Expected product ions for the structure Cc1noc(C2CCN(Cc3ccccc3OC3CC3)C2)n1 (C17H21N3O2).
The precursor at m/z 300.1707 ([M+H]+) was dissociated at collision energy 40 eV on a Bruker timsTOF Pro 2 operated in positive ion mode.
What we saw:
strong (>30%): 91.0549 [C7H7+] 107.0498 [C7H7O+] 132.0578 [C7H6N3+]
medium (5-30%): 105.0704 [C8H9+] 117.0705 [C9H9+] 119.0861 [C9H11+] 128.0624 [C10H8+] 129.0701 [C10H9+] 131.0496 [C9H7O+] 147.0810 [C10H11O+]
weak (<5%): 77.0394 [C6H5+] 79.0547 [C6H7+] 106.0736 109.0290 119.0499 [C8H7O+] 127.0547 [C10H7+]
CCS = 171.2
